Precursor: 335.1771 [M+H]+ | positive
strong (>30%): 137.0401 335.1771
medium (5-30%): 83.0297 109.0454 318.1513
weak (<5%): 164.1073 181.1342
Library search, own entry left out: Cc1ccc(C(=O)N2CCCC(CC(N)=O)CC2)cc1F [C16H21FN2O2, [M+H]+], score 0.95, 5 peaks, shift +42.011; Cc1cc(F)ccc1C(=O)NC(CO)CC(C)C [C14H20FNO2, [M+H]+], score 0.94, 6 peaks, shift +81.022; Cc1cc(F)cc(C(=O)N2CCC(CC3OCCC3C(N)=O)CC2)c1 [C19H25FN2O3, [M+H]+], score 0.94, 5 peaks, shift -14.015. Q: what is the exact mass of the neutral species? 334.1693. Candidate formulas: C18H23FN2O3 (+1.7 ppm), C12H24FN6O2P (+4.7 ppm), C16H22F4N2O (+9.0 ppm); 39 CHNOPSFCl formulas within 10 ppm. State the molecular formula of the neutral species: C18H23FN2O3. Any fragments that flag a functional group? 109.0454 = fluorobenzyl. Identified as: (2R,3S)-2-[1-(2-fluoro-3-methylbenzoyl)piperidin-4-yl]oxolane-3-carboxamide. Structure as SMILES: Cc1cccc(C(=O)N2CCC(C3OCCC3C(N)=O)CC2)c1F. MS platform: Bruker timsTOF Pro 2. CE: 20/40/60 eV combined. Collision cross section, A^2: 178.0.
